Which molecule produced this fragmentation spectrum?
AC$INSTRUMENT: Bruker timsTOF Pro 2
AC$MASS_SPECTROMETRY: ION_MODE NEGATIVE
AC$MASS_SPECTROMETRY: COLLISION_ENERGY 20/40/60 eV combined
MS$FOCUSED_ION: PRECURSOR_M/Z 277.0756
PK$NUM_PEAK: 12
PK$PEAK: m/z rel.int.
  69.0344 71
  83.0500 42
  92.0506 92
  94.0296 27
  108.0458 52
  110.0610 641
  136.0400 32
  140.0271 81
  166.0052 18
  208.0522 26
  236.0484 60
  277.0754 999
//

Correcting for [M-H]-, the parent compound comes out at 277.0756 + 1.0073 = 278.0829 Da.
Accurate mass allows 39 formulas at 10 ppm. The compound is C14H15ClN2O2 (+2.4 ppm, 8 rings plus double bonds).
Key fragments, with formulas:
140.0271 C7H7ClN-, loss of C7H7NO2
136.0400 C7H6NO2-, loss of C7H8ClN
110.0610 C6H8NO-, loss of C8H6ClNO
108.0458 C6H6NO-, loss of C8H8ClNO
92.0506 C6H6N-, loss of C8H8ClNO2
Candidate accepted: c1c(NC(=O)Cc2c(C)noc2C)ccc(C)c1Cl, C14H15ClN2O2.
